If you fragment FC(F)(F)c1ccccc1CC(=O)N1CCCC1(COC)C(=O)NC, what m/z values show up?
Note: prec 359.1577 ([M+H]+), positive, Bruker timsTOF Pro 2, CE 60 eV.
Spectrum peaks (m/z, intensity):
strong (>30%): 114.092 [C6H12NO+] 159.042 [C8H6F3+] 82.066 [C5H8N+]
medium (5-30%): 109.045 85.066 [C5H9O+]
weak (<5%): 86.061 [C4H8NO+] 80.050 84.081 [C5H10N+] 139.036 110.060 [C6H8NO+] 67.043 [C4H5N+] 100.077 [C5H10NO+] 119.030 [C8H4F+]
CCS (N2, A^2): 175.0
